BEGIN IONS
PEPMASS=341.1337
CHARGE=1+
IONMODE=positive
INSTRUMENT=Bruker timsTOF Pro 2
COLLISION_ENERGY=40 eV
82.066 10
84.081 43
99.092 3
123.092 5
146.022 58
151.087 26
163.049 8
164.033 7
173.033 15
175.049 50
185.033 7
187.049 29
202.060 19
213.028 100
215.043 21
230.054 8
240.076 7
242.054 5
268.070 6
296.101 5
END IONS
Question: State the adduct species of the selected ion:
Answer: [M+H]+
Question: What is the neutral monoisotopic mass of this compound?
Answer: 340.1259
Question: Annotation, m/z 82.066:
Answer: C5H8N+
Question: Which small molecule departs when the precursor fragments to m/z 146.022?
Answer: C8H13N5O
Question: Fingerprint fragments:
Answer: 84.081 = tetrahydropyridinium (piperidine type)
Question: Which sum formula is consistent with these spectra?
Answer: C14H15F3N6O
Question: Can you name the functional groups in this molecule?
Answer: amide; primary amine; pyridine; piperidine; trifluoromethyl
Question: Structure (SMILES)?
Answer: NC1CCCN(C(=O)c2cn(-c3ccc(C(F)(F)F)cn3)nn2)C1
